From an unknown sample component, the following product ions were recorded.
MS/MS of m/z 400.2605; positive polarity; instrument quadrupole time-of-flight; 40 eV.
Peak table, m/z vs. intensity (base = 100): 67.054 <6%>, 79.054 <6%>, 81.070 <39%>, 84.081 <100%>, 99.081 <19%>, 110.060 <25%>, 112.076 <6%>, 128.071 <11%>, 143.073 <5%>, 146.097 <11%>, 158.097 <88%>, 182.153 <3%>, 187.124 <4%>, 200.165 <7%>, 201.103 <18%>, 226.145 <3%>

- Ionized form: [M+H]+
- Neutral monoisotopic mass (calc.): 399.2522
- Precursor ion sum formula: C23H34N3O3+
- Propose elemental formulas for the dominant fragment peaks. 158.097 C11H12N+, 84.081 C5H10N+, 81.070 C6H9+
- What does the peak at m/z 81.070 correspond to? C6H9+
- what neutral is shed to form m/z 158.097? C12H22N2O3
- Which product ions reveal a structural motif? 84.081 = tetrahydropyridinium (piperidine type)
- From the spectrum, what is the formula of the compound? C23H33N3O3
- How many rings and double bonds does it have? 9
- Structural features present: urea; benzene ring; indole; piperidine
- What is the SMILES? Cc1cccc2c(CCNC(=O)N3CCC(OCC4CCCCO4)CC3)c[nH]c12
- Substance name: N-[2-(7-methyl-1H-indol-3-yl)ethyl]-4-[(oxan-2-yl)methoxy]piperidine-1-carboxamide
